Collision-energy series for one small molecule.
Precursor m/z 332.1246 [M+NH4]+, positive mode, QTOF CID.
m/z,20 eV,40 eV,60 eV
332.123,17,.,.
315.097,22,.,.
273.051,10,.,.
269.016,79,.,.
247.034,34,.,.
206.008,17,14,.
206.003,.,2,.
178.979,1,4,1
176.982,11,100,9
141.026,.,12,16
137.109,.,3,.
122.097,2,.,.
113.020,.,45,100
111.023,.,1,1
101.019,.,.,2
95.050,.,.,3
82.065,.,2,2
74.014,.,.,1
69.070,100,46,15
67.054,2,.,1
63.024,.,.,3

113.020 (C6H3F2+) becomes the base peak at high energy, while 69.070 (C5H9+) holds that role at low energy.
{"formula": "C14H16F2N2O2S", "smiles": "CC(C1CC1)N(CCC#N)S(=O)(=O)c1cccc(F)c1F"}
